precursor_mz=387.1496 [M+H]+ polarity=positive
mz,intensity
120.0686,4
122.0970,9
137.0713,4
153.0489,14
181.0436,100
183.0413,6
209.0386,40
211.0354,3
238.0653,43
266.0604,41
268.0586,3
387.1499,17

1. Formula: C19H22N4O3S
2. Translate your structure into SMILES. c1(NC(=O)CNC(=O)Cc2csc(N3CCCC3=O)n2)ccccc1CC
3. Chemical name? N-{[(2-ethylphenyl)carbamoyl]methyl}-2-[2-(2-oxopyrrolidin-1-yl)-1,3-thiazol-4-yl]acetamide
4. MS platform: Bruker timsTOF Pro 2
5. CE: 20/40/60 eV combined
6. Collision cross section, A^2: 184.5
